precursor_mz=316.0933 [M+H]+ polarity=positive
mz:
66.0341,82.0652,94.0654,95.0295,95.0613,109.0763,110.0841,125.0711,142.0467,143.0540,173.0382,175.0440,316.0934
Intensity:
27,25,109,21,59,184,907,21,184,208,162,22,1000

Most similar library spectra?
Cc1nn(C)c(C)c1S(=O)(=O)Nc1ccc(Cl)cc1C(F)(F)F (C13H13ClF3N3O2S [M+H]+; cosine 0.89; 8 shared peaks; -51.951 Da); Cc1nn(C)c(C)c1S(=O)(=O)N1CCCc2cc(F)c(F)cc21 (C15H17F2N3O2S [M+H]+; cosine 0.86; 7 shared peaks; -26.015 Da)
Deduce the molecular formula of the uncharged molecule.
C13H15F2N3O2S
Determine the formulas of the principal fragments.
173.0382 C6H9N2O2S+, 142.0467 C7H6F2N+, 110.0841 C6H10N2+, 109.0763 C6H9N2+, 94.0654 C6H8N+
Unsaturation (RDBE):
7
Name:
N-(2,5-difluorophenyl)-N,1,3,5-tetramethyl-1H-pyrazole-4-sulfonamide
What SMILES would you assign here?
Cn1nc(C)c(S(=O)(=O)N(C)c2cc(F)ccc2F)c1C
MS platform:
Bruker timsTOF Pro 2
Energy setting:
20/40/60 eV combined
CCS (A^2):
163.4
